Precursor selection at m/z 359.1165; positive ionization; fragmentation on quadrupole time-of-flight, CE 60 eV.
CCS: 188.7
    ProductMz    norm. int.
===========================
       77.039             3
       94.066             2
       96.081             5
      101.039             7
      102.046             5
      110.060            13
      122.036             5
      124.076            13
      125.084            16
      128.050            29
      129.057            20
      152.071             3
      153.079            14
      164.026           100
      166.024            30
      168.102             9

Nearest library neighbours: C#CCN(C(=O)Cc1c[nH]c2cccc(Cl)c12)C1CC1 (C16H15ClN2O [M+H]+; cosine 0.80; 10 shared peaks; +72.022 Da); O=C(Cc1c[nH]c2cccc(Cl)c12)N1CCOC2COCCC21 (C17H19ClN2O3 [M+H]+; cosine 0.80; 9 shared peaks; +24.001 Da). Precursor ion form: [M+H]+. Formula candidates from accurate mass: C9H19F5N4O3S (-1.6 ppm), C19H19ClN2O3 (+2.2 ppm), C13H20F2O9 (+4.7 ppm), C13H26O7S2 (-7.7 ppm); 106 CHNOPSFCl formulas within 10 ppm. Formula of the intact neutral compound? C19H19ClN2O3. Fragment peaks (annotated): 164.026 C9H7ClN+; 129.057 C9H7N+; 128.050 C9H6N+; 125.084 C7H11NO+; 124.076 C7H10NO+. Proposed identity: 2-(5-chloro-1H-indol-3-yl)-N-(3,5-dimethoxyphenyl)-N-methylacetamide. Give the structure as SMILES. COc1cc(OC)cc(N(C)C(=O)Cc2c[nH]c3ccc(Cl)cc23)c1.
